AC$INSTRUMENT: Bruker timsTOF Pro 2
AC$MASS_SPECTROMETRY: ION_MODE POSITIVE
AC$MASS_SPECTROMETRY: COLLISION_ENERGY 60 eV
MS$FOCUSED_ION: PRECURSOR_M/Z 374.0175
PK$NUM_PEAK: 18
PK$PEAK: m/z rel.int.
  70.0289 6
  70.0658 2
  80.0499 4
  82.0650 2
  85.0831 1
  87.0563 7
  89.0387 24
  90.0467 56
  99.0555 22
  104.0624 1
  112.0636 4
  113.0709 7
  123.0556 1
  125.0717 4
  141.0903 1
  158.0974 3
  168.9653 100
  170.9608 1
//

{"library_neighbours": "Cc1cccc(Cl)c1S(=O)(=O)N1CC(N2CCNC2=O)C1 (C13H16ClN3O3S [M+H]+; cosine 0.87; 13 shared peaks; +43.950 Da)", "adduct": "[M+H]+", "formula": "C13H16BrN3O3S", "smiles": "Cc1cccc(S(=O)(=O)N2CC(N3CCNC3=O)C2)c1Br"}
